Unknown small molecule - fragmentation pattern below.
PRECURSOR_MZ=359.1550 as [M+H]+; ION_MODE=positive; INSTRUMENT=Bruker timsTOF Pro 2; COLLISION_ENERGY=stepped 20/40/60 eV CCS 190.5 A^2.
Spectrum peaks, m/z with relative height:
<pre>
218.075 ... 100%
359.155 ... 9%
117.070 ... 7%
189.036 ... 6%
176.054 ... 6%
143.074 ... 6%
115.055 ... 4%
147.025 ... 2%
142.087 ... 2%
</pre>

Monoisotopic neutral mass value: 358.1463
What's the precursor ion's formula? C18H23N4O2S+
Give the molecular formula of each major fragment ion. 218.075 C11H12N3S+, 117.070 C9H9+, 115.055 C9H7+
Ion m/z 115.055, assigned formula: C9H7+
What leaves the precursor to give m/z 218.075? C7H11NO2
Formula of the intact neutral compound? C18H22N4O2S
Unsaturation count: 10
Predicted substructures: amide, benzene ring
Report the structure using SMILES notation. CC(C)(C)C(=O)NCC(=O)Nc1nnc(C2(c3ccccc3)CC2)s1
